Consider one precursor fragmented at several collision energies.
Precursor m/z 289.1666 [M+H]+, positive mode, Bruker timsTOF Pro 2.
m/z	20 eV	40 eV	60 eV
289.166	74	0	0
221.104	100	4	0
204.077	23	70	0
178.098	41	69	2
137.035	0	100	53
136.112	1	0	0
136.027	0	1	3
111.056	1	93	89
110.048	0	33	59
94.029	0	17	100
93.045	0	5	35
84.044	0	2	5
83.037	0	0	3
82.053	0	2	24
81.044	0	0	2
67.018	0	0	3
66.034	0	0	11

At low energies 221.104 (C10H13N4O2+) dominates the spectrum; 94.029 (C5H4NO+) does so at high energies.
Formula: C15H20N4O2
Smiles: CC1(NC(=O)Nc2ncccc2OCCCC#N)CCC1
